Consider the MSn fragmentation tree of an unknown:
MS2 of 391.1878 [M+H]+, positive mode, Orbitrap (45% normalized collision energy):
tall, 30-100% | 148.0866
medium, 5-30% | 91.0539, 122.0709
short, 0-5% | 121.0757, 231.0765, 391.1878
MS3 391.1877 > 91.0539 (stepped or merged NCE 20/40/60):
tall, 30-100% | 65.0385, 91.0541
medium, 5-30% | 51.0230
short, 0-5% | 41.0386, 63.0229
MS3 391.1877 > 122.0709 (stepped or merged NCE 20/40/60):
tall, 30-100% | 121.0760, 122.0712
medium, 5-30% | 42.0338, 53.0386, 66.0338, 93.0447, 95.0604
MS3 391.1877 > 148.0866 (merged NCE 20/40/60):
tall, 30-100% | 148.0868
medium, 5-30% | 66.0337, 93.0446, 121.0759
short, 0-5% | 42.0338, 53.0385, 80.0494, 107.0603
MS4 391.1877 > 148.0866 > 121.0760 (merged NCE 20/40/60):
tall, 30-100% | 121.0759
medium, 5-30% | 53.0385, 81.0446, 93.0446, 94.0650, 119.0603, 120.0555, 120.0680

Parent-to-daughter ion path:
C21H23N6O2+ -(C14H16N6O2)-> C7H7+
C21H23N6O2+ -(C15H15N3O2)-> C6H8N3+
C21H23N6O2+ -(C13H13N3O2)-> C8H10N3+ -(CHN)-> C7H9N2+
1. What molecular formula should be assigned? C21H22N6O2
2. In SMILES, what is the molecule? c1(C(=O)N(C)C2CN(c3ccc(C)nn3)C2)ccc(=O)n(Cc2ccccc2)n1
